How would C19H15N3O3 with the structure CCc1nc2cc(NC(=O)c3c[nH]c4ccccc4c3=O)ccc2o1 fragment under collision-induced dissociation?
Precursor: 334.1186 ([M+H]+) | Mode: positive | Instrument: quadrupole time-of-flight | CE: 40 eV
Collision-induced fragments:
116.0497	6 (C8H6N+)
128.0506	4 (C9H6N+)
144.0446	13 (C9H6NO+)
148.0633	4 (C8H8N2O+)
163.0869	40 (C9H11N2O+)
172.0396	100 (C10H6NO2+)
189.0669	13 (C10H9N2O2+)
316.1081	14 (C19H14N3O2+)
